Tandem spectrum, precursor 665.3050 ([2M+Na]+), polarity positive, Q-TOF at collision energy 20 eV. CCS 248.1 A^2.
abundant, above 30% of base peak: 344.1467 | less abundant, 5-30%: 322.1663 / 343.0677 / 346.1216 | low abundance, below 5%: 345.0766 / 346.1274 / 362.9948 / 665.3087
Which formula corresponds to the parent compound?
C17H23NO5
Parent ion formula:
C34H46N2NaO10+
